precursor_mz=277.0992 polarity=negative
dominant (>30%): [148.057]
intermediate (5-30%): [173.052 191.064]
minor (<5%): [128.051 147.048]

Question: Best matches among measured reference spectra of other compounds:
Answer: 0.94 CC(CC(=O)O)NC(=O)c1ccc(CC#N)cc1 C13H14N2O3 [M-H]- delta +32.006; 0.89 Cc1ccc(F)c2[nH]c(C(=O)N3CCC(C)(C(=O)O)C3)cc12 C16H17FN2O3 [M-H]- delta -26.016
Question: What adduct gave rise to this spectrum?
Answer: [M-H]-
Question: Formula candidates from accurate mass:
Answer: C14H15FN2O3 (-0.7 ppm), C15H19O3P (-2.5 ppm), C12H14F4N2O (+8.1 ppm); 28 CHNOPSFCl formulas within 10 ppm
Question: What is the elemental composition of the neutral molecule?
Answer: C14H15FN2O3
Question: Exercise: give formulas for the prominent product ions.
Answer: 191.064 C10H8FN2O-; 173.052 C10H6FN2-; 148.057 C9H7FN-
Question: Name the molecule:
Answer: 3-[(6-fluoro-4-methyl-1H-indol-2-yl)formamido]-2-methylpropanoic acid
Question: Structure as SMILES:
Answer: Cc1cc(F)cc2[nH]c(C(=O)NCC(C)C(=O)O)cc12
Question: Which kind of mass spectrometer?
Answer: Bruker timsTOF Pro 2
Question: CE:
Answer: 40 eV
Question: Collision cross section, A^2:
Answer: 164.6
